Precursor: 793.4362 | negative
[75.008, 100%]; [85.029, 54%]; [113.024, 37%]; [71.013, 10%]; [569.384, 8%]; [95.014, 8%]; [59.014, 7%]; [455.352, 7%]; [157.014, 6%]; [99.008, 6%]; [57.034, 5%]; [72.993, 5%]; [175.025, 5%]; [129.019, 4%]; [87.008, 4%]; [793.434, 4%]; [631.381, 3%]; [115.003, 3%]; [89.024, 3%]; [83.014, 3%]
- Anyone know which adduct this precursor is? [M-H]-
- What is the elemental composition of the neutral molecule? C42H66O14
- Annotated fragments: 569.384 C35H53O6-; 455.352 C30H47O3-; 113.024 C5H5O3-; 95.014 C5H3O2-; 85.029 C4H5O2-; 75.008 C2H3O3-; 71.013 C3H3O2-; 59.014 C2H3O2-
- Biosynthetic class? Terpenoids; Triterpenoids; Oleanane triterpenoids
- Name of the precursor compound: Wedelin
- Translate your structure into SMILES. CC1(C)CCC2(C(=O)OC3OC(CO)C(O)C(O)C3O)CCC3(C)C(=CCC4C5(C)CCC(OC6OC(C(=O)O)C(O)C(O)C6O)C(C)(C)C5CCC43C)C2C1
- Found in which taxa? Panax japonicus, Chenopodium quinoa, Panax stipuleanatus, among others
- Which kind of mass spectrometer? Orbitrap ID-X
- Which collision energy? merged NCE 20/45/60
